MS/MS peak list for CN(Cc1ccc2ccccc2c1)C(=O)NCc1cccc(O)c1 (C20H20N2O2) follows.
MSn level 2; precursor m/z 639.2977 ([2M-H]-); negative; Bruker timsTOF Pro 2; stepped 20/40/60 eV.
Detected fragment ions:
- BIG PEAKS (> 30 %): 319.146
- MID-SIZE PEAKS (5–30 %): 148.039
- SMALL PEAKS (≤ 5 %): 120.045
CCS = 246.3
